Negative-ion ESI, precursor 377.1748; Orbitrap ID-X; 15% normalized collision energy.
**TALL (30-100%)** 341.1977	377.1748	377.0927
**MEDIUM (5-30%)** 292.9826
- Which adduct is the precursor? [M+Cl]-
- Candidate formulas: C19H26N4O2 (-0.5 ppm), C16H30ClF3N2 (+1.3 ppm), C11H28ClFN8O (-1.4 ppm); 17 CHNOPSFCl formulas within 5 ppm
- Which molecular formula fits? C19H26N4O2
- Enter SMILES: CC(=O)N(C)C1CCN(C(=O)NCCc2cccc3[nH]ccc23)CC1
